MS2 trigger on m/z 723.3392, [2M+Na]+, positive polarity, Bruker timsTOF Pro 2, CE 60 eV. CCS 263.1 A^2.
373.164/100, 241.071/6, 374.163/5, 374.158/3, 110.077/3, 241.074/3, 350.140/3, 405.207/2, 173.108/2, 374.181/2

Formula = C20H22N4O2
Precursor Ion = C40H44N8NaO4+
Smiles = N#Cc1cccc(C2(C(=O)NC3CC(Cn4cccn4)CC3O)CC2)c1
Name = rac-1-(3-cyanophenyl)-N-[(1R,2R)-2-hydroxy-4-[(1H-pyrazol-1-yl)methyl]cyclopentyl]cyclopropane-1-carboxamide
